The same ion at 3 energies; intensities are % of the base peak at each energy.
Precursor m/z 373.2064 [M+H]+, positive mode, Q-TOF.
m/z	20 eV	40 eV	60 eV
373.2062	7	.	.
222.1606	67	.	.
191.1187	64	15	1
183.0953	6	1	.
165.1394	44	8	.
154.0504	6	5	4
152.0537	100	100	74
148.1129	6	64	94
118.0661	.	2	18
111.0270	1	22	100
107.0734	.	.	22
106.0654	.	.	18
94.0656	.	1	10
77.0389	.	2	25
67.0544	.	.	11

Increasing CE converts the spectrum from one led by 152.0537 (C8H10NS+) to one led by 111.0270 (C6H7S+).
- Formula: C20H28N4OS
- Annotated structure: Cc1nc2c(s1)C(N(C)C(=O)NC(c1ncccc1C)C(C)C)CCC2
- So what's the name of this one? 3-methyl-1-[2-methyl-1-(3-methylpyridin-2-yl)propyl]-3-(2-methyl-4,5,6,7-tetrahydro-1,3-benzothiazol-7-yl)urea
